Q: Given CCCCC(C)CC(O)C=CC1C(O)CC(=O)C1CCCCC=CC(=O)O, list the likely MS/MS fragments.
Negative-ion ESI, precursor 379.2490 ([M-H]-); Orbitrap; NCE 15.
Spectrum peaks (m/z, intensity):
mz,intensity
189.128,159
233.117,365
299.237,486
317.248,27
343.226,999
361.237,130
379.248,59
